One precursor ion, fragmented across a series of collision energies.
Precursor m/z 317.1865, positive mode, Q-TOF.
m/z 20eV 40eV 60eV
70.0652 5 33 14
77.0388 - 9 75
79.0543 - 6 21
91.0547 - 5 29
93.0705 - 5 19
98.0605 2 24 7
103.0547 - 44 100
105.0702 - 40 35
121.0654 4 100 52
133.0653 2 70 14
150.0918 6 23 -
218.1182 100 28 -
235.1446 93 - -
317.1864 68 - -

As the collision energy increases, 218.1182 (C13H16NO2+) gives way to 103.0547 (C8H7+) as the dominant ion.
Which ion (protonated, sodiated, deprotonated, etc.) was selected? [M+H]+
Fragmentation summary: 235.1446 C13H19N2O2+; 218.1182 C13H16NO2+; 150.0918 C9H12NO+; 133.0653 C9H9O+; 121.0654 C8H9O+; 105.0702 C8H9+; 103.0547 C8H7+; 98.0605 C5H8NO+
Formula: C18H24N2O3
Suggested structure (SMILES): C1CC(C(=O)NCCc2ccc(OCC(=O)NC3CC3)cc2)C1
